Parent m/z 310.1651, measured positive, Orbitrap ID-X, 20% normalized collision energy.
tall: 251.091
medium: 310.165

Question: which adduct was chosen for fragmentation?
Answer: [M]+
Question: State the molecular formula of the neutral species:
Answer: C16H24NO5+
Question: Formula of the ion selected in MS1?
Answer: C16H24NO5+
Question: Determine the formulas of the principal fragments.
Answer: 251.091 C13H15O5+
Question: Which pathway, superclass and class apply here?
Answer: Shikimates and Phenylpropanoids / Phenylpropanoids (C6-C3)
Question: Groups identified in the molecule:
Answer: ester, phenol, methoxy, quaternary ammonium, benzene ring
Question: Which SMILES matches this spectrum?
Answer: COc1cc(C=CC(=O)OCC[N+](C)(C)C)cc(OC)c1O
Question: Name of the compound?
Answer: sinapine iodide
Question: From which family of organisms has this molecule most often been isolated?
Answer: Brassicaceae
